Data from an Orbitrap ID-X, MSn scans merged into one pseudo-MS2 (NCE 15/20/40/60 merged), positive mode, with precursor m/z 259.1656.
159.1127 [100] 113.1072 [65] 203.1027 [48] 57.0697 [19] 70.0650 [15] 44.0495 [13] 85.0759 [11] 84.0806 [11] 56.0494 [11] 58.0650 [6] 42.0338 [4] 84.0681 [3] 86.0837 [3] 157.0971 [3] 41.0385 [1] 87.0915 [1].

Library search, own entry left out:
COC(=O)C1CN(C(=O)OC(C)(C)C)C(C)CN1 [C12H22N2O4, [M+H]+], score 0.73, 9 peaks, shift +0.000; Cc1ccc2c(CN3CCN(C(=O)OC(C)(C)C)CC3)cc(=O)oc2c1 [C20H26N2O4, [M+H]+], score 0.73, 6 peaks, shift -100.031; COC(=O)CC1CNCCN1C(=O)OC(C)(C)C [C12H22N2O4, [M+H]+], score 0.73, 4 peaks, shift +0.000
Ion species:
[M+H]+
Give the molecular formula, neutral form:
C12H22N2O4
Deduce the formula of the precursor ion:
C12H23N2O4+
Which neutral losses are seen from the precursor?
C4H8 (butene) to 203.1027; C5H8O2 (a Boc group, as isobutene + CO2) to 159.1127
Structural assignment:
C1CN(C(C)C(=O)O)CCN1C(=O)OC(C)(C)C
